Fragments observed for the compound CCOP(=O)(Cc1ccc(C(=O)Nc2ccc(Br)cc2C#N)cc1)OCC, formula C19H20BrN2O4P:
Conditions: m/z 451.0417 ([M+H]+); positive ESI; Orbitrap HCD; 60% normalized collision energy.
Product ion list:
90.0460 ... 4
91.0538 ... 60 [C7H7+]
107.0487 ... 10 [C7H7O+]
118.0409 ... 35
119.0850 ... 6
173.0361 ... 20
181.0048 ... 34
194.9550 ... 14 [C7H4BrN2+]
199.0153 ... 100
222.9503 ... 16 [C8H4BrN2O+]
314.0058 ... 8
